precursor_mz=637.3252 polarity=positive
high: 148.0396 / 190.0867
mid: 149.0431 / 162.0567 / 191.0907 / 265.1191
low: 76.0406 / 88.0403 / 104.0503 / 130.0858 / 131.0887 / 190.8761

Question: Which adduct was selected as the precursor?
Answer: [2M+H]+
Question: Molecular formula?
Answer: C17H22N2O4
Question: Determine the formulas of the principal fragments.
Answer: 265.1191 C13H17N2O4+; 190.0867 C11H12NO2+; 148.0396 C8H6NO2+; 104.0503 C7H6N+
Question: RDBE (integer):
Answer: 8
Question: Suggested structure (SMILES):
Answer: [nH]1c(=O)oc2cc(C(NC(=O)COCC3CC3)C(C)C)ccc12
Question: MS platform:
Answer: Bruker timsTOF Pro 2
Question: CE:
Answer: 60 eV
Question: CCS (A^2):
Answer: 255.1
